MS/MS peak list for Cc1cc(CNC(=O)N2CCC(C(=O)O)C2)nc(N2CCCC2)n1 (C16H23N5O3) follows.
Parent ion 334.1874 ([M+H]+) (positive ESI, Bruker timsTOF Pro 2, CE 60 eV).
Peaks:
- Dominant [over 30%]: 176.1195; 177.0780; 191.1301; 219.1248
- Intermediate [5 to 30%]: 70.0662; 80.0509; 82.0667; 95.0614; 96.0453; 97.0774; 107.0616; 135.0927; 147.0793; 148.0869; 149.0884; 159.0933; 160.0867; 161.0963; 174.1024; 217.1106
